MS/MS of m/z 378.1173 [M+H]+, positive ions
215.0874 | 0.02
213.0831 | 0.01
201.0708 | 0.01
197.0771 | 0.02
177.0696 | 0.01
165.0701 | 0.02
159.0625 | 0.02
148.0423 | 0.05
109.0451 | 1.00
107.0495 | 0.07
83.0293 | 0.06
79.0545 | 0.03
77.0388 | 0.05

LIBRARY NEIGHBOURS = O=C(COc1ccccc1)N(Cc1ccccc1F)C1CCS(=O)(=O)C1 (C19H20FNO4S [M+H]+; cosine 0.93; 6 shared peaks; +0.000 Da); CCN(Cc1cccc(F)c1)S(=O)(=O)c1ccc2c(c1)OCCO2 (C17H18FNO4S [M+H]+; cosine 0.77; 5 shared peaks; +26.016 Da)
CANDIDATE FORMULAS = C19H20FNO4S (+0.8 ppm), C22H17ClFN3 (+1.4 ppm), C9H18F3N7O4S (+1.9 ppm), C11H24FN3O6S2 (+2.6 ppm), C15H20FNO9 (-5.8 ppm); 116 CHNOPSFCl formulas within 10 ppm
FORMULA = C19H20FNO4S
FRAGMENTS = 148.0423 C5H10NO2S+; 109.0451 C7H6F+; 107.0495 C7H7O+; 77.0388 C6H5+
DIAGNOSTIC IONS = 109.0451 = fluorobenzyl; 77.0388 = phenyl
SMILES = O(CC(=O)N(Cc1cccc(F)c1)C1CCS(=O)(=O)C1)c1ccccc1
INSTRUMENT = Bruker timsTOF Pro 2
COLLISION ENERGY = 40 eV
CCS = 191.1
